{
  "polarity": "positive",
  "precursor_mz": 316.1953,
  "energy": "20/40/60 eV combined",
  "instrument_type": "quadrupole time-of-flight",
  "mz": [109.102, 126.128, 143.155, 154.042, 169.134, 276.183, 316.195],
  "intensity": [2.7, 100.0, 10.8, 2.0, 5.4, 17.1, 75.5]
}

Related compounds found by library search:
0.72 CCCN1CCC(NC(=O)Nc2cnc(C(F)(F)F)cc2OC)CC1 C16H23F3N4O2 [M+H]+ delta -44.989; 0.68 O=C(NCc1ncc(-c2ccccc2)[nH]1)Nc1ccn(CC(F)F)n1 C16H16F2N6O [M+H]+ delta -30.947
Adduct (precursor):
[M+H]+
Formulas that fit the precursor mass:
C11H24F3N5O2 (-0.6 ppm), C12H28F2N3O2P (-2.2 ppm), C14H23F2N5O (+3.0 ppm), C16H29NO3S (+3.8 ppm), C17H22FN5 (+6.7 ppm); 13 CHNOPSFCl formulas within 10 ppm
Proposed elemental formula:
C14H23F2N5O
Elucidated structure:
n1(C)ncc(NC(=O)NC2CCNCC(C)(C)C2)c1C(F)F
